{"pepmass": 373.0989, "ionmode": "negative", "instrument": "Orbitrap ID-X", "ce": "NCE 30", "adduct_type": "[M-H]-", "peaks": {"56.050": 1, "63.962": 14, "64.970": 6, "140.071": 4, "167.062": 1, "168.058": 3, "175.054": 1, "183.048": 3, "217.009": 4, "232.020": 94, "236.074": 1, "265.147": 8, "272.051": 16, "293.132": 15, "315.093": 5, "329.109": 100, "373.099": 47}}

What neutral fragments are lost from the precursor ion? CO2 (carbon dioxide) to 329.109. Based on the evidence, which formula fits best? C16H23ClN2O4S. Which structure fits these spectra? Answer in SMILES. C1CN(CC(=O)O)CCC1NS(=O)(=O)c1cc(C(C)C)ccc1Cl.
